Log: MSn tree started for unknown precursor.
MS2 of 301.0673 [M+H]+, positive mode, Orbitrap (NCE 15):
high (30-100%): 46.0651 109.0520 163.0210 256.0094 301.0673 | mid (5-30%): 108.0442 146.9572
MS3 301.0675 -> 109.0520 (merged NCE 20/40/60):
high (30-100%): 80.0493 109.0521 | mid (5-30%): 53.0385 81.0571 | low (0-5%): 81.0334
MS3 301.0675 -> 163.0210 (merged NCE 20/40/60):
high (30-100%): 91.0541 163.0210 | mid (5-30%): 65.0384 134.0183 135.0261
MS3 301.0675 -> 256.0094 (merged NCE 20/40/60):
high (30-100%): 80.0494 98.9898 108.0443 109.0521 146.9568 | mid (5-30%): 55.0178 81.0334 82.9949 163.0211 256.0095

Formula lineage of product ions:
C12H17N2O3S2+ -(C6H10NO2S2)-> C6H7NO+
C12H17N2O3S2+ -(C2H7N)-> C10H10NO3S2+
Which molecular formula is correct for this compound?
C12H16N2O3S2
Best-matching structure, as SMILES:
CN(C)C(CNS(=O)(=O)c1cccs1)c1ccco1
